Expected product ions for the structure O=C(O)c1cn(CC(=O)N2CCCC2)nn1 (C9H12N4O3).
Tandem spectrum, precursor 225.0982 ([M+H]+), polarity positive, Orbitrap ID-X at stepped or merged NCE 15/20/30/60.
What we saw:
{"mz": [84.081, 225.098, 112.076, 179.082, 70.065, 42.034, 55.054, 151.087], "intensity": [100, 79, 72, 37, 14, 8, 8, 7], "annotation": ["C5H10N+", "C9H13N4O3+", "C6H10NO+", "", "C4H8N+", "C2H4N+", "C4H7+", ""]}
